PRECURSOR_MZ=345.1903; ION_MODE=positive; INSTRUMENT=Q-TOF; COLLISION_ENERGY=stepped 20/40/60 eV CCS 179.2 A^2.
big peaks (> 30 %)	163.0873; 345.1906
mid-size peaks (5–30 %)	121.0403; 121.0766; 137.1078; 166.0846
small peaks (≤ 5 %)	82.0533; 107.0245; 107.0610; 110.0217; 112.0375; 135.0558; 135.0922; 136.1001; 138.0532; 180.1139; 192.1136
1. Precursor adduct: [M+H]+
2. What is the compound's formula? C16H23F3N4O
3. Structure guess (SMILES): O=C(NCC1CCCN1CC(F)(F)F)c1cnc2n1CCCCC2
